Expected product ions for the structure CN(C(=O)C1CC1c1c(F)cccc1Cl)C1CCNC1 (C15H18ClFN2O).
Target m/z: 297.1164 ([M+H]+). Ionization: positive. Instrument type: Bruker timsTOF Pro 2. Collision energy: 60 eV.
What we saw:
107.0299, 6 | 133.0458, 100 | 134.0534, 90 | 143.0068, 61 | 149.0168, 6 | 162.0485, 7 | 167.0068, 2 | 169.0227, 2
CCS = 169.9
